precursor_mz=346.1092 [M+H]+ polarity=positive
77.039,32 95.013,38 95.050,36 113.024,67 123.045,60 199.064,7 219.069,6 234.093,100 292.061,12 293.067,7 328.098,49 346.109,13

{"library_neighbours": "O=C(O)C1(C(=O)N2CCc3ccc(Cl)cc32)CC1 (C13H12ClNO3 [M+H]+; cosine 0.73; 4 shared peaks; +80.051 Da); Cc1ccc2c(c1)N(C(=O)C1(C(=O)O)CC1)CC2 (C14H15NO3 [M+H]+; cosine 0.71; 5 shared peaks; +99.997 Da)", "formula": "C18H16FNO5", "fragments": "328.098 C18H15FNO4+; 292.061 C17H10NO4+; 234.093 C13H13FNO2+; 123.045 C7H7O2+; 113.024 C5H5O3+; 95.050 C6H7O+; 95.013 C5H3O2+; 77.039 C6H5+", "diagnostic_ions": "77.039 = phenyl", "smiles": "COc1ccccc1Oc1ccc(NC(=O)C2(C(=O)O)CC2)cc1F", "instrument": "Bruker timsTOF Pro 2", "collision_energy": "20/40/60 eV combined", "ccs": "185.7"}
